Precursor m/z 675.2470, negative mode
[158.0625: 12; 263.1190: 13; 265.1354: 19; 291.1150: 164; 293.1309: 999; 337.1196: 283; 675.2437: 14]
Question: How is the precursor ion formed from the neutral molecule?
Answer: [2M-H]-
Question: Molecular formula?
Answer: C19H18N2O4
Question: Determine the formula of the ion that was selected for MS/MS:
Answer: C38H35N4O8-
Question: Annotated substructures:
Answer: carboxylic acid, amide, lactam, benzene ring
Question: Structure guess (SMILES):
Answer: CN1C(=O)CCc2cc(C(=O)Nc3cccc(CC(=O)O)c3)ccc21
Question: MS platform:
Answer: Bruker timsTOF Pro 2
Question: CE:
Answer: stepped 20/40/60 eV
Question: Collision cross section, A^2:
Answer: 257.6
